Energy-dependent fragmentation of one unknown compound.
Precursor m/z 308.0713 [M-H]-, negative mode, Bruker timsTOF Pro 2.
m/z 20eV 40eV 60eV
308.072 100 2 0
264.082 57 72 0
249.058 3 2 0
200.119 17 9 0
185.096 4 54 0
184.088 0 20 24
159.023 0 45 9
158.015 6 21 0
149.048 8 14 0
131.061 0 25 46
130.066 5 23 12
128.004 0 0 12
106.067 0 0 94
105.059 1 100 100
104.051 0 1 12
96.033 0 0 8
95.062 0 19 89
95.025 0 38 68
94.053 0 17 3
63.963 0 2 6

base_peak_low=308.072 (C13H14N3O4S-); base_peak_high=105.059 (C7H7N-)
1. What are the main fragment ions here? 264.082 C12H14N3O2S-; 159.023 C5H7N2O2S-; 158.015 C5H6N2O2S-; 149.048 C8H7NO2-; 106.067 C7H8N-; 105.059 C7H7N-; 104.051 C7H6N-; 95.062 C5H7N2-
2. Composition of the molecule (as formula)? C13H15N3O4S
3. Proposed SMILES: c1(NS(=O)(=O)c2cn(C)c(C)n2)ccc(C(=O)O)c(C)c1
